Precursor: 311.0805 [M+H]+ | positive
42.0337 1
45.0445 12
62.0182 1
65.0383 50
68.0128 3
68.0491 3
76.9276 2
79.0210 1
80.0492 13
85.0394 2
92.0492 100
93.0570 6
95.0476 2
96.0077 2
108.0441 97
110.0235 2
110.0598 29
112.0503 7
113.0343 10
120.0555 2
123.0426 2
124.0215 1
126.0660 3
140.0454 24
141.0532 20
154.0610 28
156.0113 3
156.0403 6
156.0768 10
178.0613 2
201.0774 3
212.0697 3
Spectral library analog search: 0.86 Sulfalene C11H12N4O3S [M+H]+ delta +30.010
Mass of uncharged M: 310.0736
Formulas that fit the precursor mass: C12H14N4O4S (-1.1 ppm), C7H17F3N4O2S2 (-4.1 ppm), C9H15FN4O5S (-4.8 ppm); 34 CHNOPSFCl formulas within 5 ppm
Formula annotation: C12H14N4O4S
Which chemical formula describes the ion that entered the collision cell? C12H15N4O4S+
Count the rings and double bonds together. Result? 8
Structural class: Benzenesulfonamides
Predicted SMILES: c1cc(S(=O)(=O)Nc2ncnc(OC)c2OC)ccc1N
Common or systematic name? Sulfadoxine
Which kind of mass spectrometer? Orbitrap ID-X
Which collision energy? 60% (normalized)
